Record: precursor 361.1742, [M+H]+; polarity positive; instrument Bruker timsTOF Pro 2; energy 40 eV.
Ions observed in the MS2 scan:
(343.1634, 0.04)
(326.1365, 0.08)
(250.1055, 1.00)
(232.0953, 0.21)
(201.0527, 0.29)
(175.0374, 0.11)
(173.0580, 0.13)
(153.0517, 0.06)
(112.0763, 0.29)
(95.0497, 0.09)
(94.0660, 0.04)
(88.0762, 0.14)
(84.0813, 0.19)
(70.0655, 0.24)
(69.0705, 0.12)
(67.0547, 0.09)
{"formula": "C17H23F3N2O3", "smiles": "CN(CC(O)COc1ccc(C(F)(F)F)cc1)C(=O)C1CCCC1N"}
